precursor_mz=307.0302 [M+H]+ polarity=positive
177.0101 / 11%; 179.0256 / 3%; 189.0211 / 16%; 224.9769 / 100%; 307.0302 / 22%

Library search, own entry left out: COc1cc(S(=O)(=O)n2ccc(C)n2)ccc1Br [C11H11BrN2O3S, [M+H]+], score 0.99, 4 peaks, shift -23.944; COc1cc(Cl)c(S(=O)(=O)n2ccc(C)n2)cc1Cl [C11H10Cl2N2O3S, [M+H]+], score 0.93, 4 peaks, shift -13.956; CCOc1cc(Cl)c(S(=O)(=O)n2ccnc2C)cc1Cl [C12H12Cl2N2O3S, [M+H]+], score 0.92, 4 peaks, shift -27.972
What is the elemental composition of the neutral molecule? C14H11ClN2O2S
Deduced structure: c1ccc2c(S(=O)(=O)n3ccc(C)n3)ccc(Cl)c2c1
MS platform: Orbitrap ID-X
Energy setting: 15% (normalized)
